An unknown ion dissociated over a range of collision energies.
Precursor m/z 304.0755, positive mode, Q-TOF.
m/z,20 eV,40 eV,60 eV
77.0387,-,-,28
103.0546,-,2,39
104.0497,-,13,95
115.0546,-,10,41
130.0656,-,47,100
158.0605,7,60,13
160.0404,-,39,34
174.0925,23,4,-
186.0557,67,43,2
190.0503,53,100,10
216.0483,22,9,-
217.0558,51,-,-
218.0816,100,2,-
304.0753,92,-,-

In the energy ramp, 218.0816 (C12H12NO3+) starts as the base peak and 130.0656 (C9H8N+) ends as it.
1. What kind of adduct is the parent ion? [M+H]+
2. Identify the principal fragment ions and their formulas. 218.0816 C12H12NO3+, 190.0503 C10H8NO3+, 186.0557 C11H8NO2+, 174.0925 C11H12NO+, 160.0404 C9H6NO2+, 158.0605 C10H8NO+, 130.0656 C9H8N+, 115.0546 C9H7+
3. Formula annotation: C14H13N3O3S
4. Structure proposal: C(=O)(c1cnns1)N1CCCc2c(C(=O)OC)cccc21
